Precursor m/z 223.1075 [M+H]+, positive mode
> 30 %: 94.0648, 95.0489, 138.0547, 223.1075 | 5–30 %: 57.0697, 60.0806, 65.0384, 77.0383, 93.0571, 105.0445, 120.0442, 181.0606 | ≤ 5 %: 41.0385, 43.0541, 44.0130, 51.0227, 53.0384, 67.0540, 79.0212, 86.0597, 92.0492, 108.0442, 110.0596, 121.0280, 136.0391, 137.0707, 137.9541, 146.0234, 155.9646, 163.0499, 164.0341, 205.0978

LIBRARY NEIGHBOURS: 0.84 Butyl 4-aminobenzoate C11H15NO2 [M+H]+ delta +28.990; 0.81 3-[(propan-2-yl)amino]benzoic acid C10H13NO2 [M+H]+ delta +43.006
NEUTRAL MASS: 222.1004
FORMULA: C11H14N2O3
PRECURSOR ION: C11H15N2O3+
FRAGMENTS: 138.0547 C7H8NO2+, 95.0489 C6H7O+, 94.0648 C6H8N+
RDBE: 6
SMILES: CC(C)NC(=O)Nc1ccc(C(=O)O)cc1
INSTRUMENT: Orbitrap ID-X
COLLISION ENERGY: merged NCE 20/30/60
